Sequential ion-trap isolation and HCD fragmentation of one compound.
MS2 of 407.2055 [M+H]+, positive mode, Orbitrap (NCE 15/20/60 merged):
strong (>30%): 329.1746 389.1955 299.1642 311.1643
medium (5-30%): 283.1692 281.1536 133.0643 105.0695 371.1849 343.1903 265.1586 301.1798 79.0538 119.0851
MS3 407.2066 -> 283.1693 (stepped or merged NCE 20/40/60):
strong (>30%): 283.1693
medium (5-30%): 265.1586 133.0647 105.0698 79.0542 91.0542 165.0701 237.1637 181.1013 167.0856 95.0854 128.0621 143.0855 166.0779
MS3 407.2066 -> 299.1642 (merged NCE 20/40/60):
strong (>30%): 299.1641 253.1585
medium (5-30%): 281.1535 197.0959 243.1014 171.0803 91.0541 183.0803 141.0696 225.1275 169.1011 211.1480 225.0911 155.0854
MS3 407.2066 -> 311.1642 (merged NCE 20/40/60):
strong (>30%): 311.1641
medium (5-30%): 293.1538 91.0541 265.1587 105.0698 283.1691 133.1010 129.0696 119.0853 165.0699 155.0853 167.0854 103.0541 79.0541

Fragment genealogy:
C22H31O7+ -(C3H8O5)-> C19H23O2+
C22H31O7+ -(C3H8O4)-> C19H23O3+
C22H31O7+ -(C2H8O4)-> C20H23O3+
Identify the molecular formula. C22H30O7
Compound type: Lipids and lipid-like molecules > Prenol lipids
Top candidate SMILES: CC1(C)CCC(OC(C)=O)C23COC(O)(C(O)C12)C12C(=O)C(=C)C(CCC31)C2O
Identified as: Lasiokaurin
